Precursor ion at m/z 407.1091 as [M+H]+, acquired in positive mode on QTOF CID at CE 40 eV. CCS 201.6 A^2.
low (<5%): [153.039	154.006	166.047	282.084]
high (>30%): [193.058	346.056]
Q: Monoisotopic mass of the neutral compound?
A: 406.1008
Q: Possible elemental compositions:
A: C19H17ClF2N4O2 (+2.5 ppm), C25H17F3S (+3.7 ppm), C14H17ClF6N4O (+5.7 ppm); 212 CHNOPSFCl formulas within 10 ppm
Q: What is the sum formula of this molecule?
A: C19H17ClF2N4O2
Q: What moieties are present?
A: amide, alcohol, aniline nitrogen, benzene ring, pyrazole, aryl fluoride, aryl chloride
Q: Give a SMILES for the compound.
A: O=C(NCCO)c1ccc(NCc2ccn(-c3ccc(F)cc3F)n2)cc1Cl
